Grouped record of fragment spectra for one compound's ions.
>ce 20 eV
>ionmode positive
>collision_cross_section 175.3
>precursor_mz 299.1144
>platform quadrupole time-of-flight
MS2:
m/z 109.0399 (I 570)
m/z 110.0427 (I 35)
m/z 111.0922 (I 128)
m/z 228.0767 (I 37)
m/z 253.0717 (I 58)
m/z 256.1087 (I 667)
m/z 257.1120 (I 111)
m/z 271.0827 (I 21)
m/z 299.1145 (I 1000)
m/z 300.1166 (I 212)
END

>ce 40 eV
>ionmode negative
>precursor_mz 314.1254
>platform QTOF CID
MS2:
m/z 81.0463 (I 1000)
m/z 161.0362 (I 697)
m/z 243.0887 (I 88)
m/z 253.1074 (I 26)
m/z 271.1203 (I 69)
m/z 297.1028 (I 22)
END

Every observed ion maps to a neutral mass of 315.1337 from 299.1144 as [M+H-NH3]+; 315.1327 from 314.1254 as [M-H]-.
formula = C15H17N5O3
fragments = from the [M-H]- precursor, 271.1203 C14H15N4O2-; 243.0887 C12H11N4O2-; 161.0362 C8H5N2O2-; 81.0463 C4H5N2-
smiles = CCn1nc(C)cc1C(=O)Nc1cccc(C(=O)NC(N)=O)c1
